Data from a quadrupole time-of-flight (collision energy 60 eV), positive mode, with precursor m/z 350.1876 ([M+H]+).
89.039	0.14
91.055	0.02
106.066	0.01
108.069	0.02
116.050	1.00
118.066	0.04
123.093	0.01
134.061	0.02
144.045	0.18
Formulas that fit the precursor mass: C20H28ClNO2 (-1.5 ppm), C15H28ClF4NO (+2.2 ppm), C21H23N3O2 (+3.7 ppm), C11H21F2N9O2 (+4.9 ppm), C18H24F5N (-7.4 ppm); 38 CHNOPSFCl formulas within 10 ppm
Which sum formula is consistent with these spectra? C21H23N3O2
Formula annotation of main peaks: 144.045 C9H6NO+, 116.050 C8H6N+, 89.039 C7H5+
2D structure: Cc1ccc(NC(=O)c2cccc3cc[nH]c23)cc1NC(=O)C(C)(C)C
